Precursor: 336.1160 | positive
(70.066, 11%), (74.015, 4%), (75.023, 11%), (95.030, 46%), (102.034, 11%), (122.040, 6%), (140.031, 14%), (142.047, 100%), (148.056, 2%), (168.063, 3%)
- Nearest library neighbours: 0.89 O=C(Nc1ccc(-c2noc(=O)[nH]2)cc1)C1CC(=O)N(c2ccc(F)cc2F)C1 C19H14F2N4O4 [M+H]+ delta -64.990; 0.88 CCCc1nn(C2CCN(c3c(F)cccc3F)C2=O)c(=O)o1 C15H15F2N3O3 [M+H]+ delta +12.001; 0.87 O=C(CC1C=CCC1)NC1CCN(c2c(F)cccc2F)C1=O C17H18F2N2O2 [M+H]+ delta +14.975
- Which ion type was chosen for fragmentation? [M+H]+
- Neutral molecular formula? C16H15F2N3O3
- Degrees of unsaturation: 10
- Groups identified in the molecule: lactam; imide; urea; benzene ring; pyrrolidine; aryl fluoride
- SMILES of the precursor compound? O=C1C(N2C(=O)C3CCCN3C2=O)CCN1c1c(F)cccc1F
- Which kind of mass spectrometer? Bruker timsTOF Pro 2
- Energy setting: 60 eV
- Collision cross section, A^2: 169.1
